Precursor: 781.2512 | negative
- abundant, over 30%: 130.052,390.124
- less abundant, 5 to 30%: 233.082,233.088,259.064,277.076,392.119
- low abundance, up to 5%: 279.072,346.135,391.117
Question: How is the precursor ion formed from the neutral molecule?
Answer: [2M-H]-
Question: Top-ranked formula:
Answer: C19H22ClN3O4
Question: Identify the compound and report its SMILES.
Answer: Cc1ccc(-n2nc(C)c(CC(=O)N3CCOCC3C(=O)O)c2C)cc1Cl
Question: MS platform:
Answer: Bruker timsTOF Pro 2
Question: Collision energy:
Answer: 20/40/60 eV combined
Question: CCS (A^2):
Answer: 268.0
